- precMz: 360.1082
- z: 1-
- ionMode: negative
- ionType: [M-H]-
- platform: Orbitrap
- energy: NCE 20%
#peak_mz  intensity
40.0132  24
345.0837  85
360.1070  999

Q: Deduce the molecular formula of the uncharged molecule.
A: C18H19NO7
Q: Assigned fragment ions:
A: 345.0837 C17H15NO7-
Q: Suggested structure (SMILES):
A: COc1cc2c(C)c(CC(=O)N3CCOCC3)c(=O)oc2c(C=O)c1O
